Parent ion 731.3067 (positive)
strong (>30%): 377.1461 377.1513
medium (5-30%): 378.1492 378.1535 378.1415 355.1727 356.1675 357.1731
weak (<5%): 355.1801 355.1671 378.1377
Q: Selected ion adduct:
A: [2M+Na]+
Q: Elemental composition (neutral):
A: C20H22N2O4
Q: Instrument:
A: Bruker timsTOF Pro 2
Q: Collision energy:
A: 40 eV
Q: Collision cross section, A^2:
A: 258.4
